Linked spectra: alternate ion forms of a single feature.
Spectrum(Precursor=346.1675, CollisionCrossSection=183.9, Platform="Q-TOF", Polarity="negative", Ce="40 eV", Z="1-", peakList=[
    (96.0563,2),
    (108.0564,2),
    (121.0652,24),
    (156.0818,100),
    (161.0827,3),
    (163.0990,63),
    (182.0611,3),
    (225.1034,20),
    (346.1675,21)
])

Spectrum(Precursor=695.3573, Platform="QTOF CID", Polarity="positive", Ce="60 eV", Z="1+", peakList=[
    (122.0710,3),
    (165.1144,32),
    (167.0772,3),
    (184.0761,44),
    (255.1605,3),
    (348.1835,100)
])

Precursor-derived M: 347.1748 from 346.1675 as [M-H]-; 347.1750 from 695.3573 as [2M+H]+.
{"formula": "C20H21N5O", "fragments": "from the [2M+H]+ precursor, 348.1835 C20H22N5O+; 184.0761 C12H10NO+; 165.1144 C8H13N4+; 122.0710 C6H8N3+", "smiles": "O=C(c1c[nH]cc1Cc1ccccc1)N1CCn2c(nnc2C2CC2)C1"}
